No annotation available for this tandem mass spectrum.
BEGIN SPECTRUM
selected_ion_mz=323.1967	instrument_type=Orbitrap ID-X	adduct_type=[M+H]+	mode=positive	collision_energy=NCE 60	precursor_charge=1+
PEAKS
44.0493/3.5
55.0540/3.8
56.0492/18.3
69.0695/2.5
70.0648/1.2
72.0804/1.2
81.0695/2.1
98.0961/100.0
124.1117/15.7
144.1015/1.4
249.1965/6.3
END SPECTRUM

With [M+H]+ as the ion type, we get M = 323.1967 - 1.0073 = 322.1894.
Considering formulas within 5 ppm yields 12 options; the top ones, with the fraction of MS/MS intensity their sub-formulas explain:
C17H26N2O4 +0.5 ppm, 100%
C14H27FN2O5 -3.0 ppm, 100%
C12H27ClN6O2 +3.2 ppm, 100%
Coverage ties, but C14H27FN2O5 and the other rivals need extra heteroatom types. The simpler C17H26N2O4 is right (+0.5 ppm; RDBE 6).
My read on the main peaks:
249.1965 C15H25N2O+, loss of C2H2O3
124.1117 C8H14N+, loss of C9H13NO4
98.0961 C6H12N+, loss of C11H15NO4
56.0492 C3H6N+, loss of C14H21NO4
55.0540 C4H7+, loss of C13H20N2O4
Hit: Perindoprilat Lactam A, C17H26N2O4, C1CCC2C(C1)CC1C(=O)N(C(CCC)C(=O)O)C(C)C(=O)N12
